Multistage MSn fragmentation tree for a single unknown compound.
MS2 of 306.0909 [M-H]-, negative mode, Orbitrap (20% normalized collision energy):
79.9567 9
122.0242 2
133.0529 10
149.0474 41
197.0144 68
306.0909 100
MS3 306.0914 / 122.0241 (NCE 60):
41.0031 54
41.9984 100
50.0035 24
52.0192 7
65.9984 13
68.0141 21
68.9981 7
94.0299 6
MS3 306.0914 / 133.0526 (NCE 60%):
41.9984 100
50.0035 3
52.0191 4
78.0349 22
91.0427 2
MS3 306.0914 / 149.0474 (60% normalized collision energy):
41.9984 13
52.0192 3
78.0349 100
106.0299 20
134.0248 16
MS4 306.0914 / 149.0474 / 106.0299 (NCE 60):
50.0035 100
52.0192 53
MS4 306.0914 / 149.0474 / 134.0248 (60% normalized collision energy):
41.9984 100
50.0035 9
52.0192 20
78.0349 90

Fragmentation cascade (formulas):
C14H16N3O3S-, minus C6H9N2O2S gives C8H7NO-
1. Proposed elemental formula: C14H17N3O3S
2. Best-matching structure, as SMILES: CCc1nc(C)cn1S(=O)(=O)c1ccc(NC(C)=O)cc1
